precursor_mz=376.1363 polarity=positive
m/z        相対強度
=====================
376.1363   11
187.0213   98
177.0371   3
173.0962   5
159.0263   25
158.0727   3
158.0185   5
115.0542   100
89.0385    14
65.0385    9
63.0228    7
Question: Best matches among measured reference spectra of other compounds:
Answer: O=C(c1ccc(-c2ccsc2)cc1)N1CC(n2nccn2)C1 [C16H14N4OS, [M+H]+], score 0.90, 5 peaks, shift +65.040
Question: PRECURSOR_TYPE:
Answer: [M+H-H2O]+
Question: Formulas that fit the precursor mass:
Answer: C23H23NO3S (-0.7 ppm), C21H17F2N5O (-1.3 ppm), C16H20FN7O2S (+3.2 ppm), C14H24ClN5O6 (-4.9 ppm); 60 CHNOPSFCl formulas within 5 ppm
Question: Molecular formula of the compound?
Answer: C23H23NO3S
Question: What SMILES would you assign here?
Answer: COc1ccc2c(c1)CCCC2(O)CNC(=O)c1ccc(-c2ccsc2)cc1
Question: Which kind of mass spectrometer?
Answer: Orbitrap ID-X, MSn scans merged into one pseudo-MS2
Question: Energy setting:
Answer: stepped or merged NCE 20/30/40/60
